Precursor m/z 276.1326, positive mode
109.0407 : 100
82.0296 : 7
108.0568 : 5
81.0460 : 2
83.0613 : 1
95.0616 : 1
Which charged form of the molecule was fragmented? [M+H]+
Composition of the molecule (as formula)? C12H16F3N3O
Calculated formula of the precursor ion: C12H17F3N3O+
Propose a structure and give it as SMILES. Cn1cc(C(=O)N(CCC(F)(F)F)CC2CC2)cn1
Which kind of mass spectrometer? Bruker timsTOF Pro 2
CE: 60 eV
Collision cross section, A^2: 156.7
